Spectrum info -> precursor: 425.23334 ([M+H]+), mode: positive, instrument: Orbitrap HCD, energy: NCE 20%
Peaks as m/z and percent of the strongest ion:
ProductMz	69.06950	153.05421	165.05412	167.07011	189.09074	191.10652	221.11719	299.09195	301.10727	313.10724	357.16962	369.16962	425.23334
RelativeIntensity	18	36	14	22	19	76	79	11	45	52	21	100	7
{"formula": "C26H32O5", "smiles": "Oc1cc2c(c(OC)c1CC=C(C)C)CC(c1ccc(O)c(CC=C(C)C)c1O)CO2", "name": "Licoricidin", "main_genus": "Glycyrrhiza"}
